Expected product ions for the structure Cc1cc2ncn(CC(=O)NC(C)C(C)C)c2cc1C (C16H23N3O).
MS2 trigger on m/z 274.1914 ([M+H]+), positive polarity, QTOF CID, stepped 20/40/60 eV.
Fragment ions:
mz[131.0609] = 4 C8H7N2+
mz[132.0685] = 6 C8H8N2+
mz[145.0768] = 4 C9H9N2+
mz[147.0925] = 58 C9H11N2+
mz[159.0924] = 27 C10H11N2+
mz[187.0874] = 4 C11H11N2O+
mz[204.1138] = 13 C11H14N3O+
mz[274.1924] = 100 C16H24N3O+
CCS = 173.3
